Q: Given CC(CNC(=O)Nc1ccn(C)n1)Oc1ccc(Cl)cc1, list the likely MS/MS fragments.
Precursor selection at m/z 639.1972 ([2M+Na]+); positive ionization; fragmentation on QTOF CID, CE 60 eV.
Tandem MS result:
# Tall
331.093
# Medium
120.058 119.047 190.088 124.053
